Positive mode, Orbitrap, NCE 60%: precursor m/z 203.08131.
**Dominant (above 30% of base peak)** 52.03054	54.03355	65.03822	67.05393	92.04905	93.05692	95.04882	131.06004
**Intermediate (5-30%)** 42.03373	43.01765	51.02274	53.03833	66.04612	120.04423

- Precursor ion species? [M+H-H2O]+
- Which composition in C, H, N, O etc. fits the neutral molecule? C11H12N2O3
- Functional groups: carboxylic acid
- Identify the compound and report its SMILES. Cc1cc(-n2c(C)cc(C(=O)O)c2C)no1
